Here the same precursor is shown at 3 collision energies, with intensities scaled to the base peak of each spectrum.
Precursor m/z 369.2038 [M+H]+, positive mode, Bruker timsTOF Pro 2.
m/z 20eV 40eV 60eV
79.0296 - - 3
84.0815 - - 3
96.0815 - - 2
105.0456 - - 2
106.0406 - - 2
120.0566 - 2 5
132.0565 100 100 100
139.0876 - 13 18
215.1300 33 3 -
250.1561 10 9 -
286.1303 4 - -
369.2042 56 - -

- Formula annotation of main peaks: 250.1561 C13H20N3O2+, 215.1300 C12H15N4+, 139.0876 C7H11N2O+, 132.0565 C7H6N3+
- Formula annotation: C19H24N6O2
- Can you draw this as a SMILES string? c1nccn2c(CN3CCCCC3c3nnc(C4CCOCC4)o3)cnc12
